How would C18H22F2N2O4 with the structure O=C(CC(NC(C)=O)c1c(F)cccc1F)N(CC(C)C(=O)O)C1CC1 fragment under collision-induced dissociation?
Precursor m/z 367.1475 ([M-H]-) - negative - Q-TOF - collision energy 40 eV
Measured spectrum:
MINOR, <5%: [87.044 97.076 135.025 159.032 160.040 160.056 175.056 182.062 202.067 220.078 243.093]
MODERATE, 5-30%: [73.028 113.020 114.055 137.040 199.088 200.052 200.072 222.073]
MAJOR, >30%: [142.087]
Ion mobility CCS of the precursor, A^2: 184.2
